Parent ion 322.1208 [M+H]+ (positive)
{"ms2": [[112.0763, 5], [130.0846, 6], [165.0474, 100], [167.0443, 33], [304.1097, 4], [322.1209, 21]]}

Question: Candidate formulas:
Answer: C8H22ClFN5O3P (+0.8 ppm), C17H20ClNO3 (+1.1 ppm), C10H22F2NO6P (-5.5 ppm), C10H14F3N7O2 (-8.0 ppm); 51 CHNOPSFCl formulas within 10 ppm
Question: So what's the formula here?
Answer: C17H20ClNO3
Question: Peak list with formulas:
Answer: 304.1097 C17H19ClNO2+; 165.0474 C10H10Cl+; 130.0846 C6H12NO2+; 112.0763 C6H10NO+
Question: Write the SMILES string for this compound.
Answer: c1ccc(Cl)c(C2(C(=O)N3CCCC(C(=O)O)C3)CCC2)c1
Question: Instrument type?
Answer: Bruker timsTOF Pro 2
Question: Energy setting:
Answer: 20 eV
Question: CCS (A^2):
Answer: 166.0
